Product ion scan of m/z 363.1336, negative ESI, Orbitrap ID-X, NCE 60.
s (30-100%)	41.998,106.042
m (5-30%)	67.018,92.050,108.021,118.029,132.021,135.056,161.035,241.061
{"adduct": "[M-H]-", "formula": "C21H20N2O4", "name": "N-(2-furylmethyl)-3-{[(4-methoxyphenyl)acetyl]amino}benzamide", "smiles": "COc1ccc(CC(=O)Nc2cccc(C(=O)NCc3ccco3)c2)cc1"}
